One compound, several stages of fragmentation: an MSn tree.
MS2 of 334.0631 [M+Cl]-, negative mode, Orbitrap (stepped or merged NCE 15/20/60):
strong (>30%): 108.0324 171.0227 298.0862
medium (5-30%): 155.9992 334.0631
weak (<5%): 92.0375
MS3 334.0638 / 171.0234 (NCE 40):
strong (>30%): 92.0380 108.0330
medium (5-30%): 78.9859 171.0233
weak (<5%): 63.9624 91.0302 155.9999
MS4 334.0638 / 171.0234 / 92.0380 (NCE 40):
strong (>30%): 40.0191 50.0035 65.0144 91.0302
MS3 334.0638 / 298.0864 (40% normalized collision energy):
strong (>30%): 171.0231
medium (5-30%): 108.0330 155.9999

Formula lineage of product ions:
C12H17ClN3O4S-, minus C6H10ClNO2 gives C6H7N2O2S-, minus CH3O2S gives C5H4N2-
C12H17ClN3O4S-, minus ClH gives C12H16N3O4S-
formula	C12H17N3O4S
smiles	CS(=O)(=O)c1ccc(NC(=O)NC2CCOCC2)cn1
